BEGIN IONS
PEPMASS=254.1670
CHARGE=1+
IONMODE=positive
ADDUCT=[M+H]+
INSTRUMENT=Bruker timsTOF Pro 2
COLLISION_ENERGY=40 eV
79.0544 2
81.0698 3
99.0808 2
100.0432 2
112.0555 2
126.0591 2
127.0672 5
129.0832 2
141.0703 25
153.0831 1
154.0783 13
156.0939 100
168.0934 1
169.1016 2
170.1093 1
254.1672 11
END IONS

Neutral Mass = 253.1590
Precursor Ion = C13H21FN3O+
Fragments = 156.0939 C7H11FN3+; 154.0783 C7H9FN3+; 127.0672 C6H8FN2+; 81.0698 C6H9+
Formula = C13H20FN3O
Rdbe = 5
Groups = aniline nitrogen, pyrimidine, aryl fluoride
Smiles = CCc1ncnc(N(C)CC2CCCCO2)c1F
